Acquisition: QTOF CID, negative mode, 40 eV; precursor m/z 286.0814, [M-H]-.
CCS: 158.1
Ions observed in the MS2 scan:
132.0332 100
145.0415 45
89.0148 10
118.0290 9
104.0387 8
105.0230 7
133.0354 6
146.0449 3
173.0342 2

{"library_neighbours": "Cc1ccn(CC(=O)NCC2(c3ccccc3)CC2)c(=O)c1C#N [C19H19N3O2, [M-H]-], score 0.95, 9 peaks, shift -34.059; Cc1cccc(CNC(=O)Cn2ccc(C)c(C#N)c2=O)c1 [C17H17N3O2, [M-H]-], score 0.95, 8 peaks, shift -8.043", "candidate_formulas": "C12H12F3N3O2 (+1.8 ppm), C9H19ClFN3O2S (+5.7 ppm), C14H13N3O4 (-6.7 ppm), C9H21NO5S2 (+8.9 ppm), C12H18ClN3OS (+9.6 ppm); 32 CHNOPSFCl formulas within 10 ppm", "formula": "C12H12F3N3O2", "fragments": "132.0332 C7H4N2O-, 118.0290 C7H4NO-, 89.0148 C5HN2-", "smiles": "n1(CC(=O)N(C)CC(F)(F)F)ccc(C)c(C#N)c1=O", "name": "2-(3-cyano-4-methyl-2-oxo-1,2-dihydropyridin-1-yl)-N-methyl-N-(2,2,2-trifluoroethyl)acetamide"}
